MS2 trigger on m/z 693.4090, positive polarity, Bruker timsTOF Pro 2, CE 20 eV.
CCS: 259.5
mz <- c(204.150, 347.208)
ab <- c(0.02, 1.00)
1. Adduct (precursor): [2M+H]+
2. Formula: C18H26N4O3
3. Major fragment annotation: 347.208 C18H27N4O3+
4. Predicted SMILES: COC(=O)NC(C)(C)C(=O)Nc1ccc2c(ccn2CCN(C)C)c1
